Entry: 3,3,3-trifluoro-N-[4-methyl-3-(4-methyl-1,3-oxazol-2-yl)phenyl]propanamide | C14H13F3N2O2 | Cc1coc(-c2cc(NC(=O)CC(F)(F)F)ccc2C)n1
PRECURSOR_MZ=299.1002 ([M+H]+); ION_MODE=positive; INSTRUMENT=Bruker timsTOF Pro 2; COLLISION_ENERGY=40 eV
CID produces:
strong (>30%): 187.0873 172.0762 299.1009 189.1028 215.0821 120.0814
medium (5-30%): 243.0749 159.0561
Ion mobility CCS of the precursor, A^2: 167.0
